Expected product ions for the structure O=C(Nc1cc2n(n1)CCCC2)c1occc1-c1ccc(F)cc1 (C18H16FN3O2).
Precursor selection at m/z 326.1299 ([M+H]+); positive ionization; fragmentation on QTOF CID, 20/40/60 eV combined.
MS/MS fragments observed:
TALL, > 30 % | 122.036,164.083,326.131 [C18H17FN3O2+]
MEDIUM, 5–30 % | 133.046 [C9H6F+],163.056 [C10H8FO+],189.036 [C11H6FO2+],308.121 [C18H15FN3O+]
SHORT, ≤ 5 % | 135.061 [C9H8F+],136.088,145.046 [C10H6F+],238.072,253.070,254.073 [C14H9FN3O+]
CCS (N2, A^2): 179.7
